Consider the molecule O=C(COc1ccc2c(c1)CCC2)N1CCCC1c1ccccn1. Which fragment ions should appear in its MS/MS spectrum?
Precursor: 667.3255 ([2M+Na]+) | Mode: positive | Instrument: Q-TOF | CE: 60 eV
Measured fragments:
S, > 30 %:
345.157
M, 5–30 %:
211.085
W, ≤ 5 %:
169.075, 171.090, 171.093, 173.127
